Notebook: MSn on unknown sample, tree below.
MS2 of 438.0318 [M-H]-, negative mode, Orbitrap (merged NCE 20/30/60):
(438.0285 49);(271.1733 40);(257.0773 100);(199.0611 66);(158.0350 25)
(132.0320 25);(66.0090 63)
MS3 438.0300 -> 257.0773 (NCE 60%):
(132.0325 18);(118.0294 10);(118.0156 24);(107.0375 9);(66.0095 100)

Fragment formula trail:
C18H13BrN7O2- -(C7H4BrN)-> C11H9N6O2-
So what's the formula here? C18H14BrN7O2. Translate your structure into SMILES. COc1ccccc1Nc1nc2nonc2nc1NN=Cc1ccc(Br)cc1. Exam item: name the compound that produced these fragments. 5-N-[(E)-(4-bromophenyl)methylideneamino]-6-N-(2-methoxyphenyl)-[1,2,5]oxadiazolo[3,4-b]pyrazine-5,6-diamine.
